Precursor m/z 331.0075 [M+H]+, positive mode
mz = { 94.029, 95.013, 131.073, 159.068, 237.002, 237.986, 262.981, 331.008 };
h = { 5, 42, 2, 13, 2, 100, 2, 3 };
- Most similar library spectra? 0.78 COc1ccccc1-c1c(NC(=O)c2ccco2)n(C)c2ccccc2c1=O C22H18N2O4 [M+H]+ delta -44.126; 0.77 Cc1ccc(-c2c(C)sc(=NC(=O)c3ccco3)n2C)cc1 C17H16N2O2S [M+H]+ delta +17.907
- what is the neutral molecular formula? C15H11BrN2O2
- Product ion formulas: 95.013 C5H3O2+; 94.029 C5H4NO+
- Proposed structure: Cc1cc(NC(=O)c2ccco2)c2cc(Br)ccc2n1
- Best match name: N-(6-bromo-2-methylquinolin-4-yl)furan-2-carboxamide
- Instrument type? Orbitrap ID-X
- Energy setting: NCE 45
